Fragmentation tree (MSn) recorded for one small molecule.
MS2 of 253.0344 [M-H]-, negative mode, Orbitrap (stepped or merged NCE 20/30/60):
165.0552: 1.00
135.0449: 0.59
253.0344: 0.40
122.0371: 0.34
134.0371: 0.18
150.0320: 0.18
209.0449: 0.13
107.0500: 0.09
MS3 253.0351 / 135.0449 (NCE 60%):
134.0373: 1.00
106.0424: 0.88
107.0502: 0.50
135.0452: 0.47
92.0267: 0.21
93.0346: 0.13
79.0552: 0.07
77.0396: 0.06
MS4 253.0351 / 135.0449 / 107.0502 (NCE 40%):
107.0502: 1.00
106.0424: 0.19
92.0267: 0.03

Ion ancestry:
C11H9O7-, minus C3H2O5 gives C8H7O2-, minus CO gives C7H7O-
- Elemental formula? C11H10O7
- Annotated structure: COc1c(C)c(O)c(C(=O)O)c2c1C(=O)OC2O
- Which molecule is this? (+/-)-strobide B
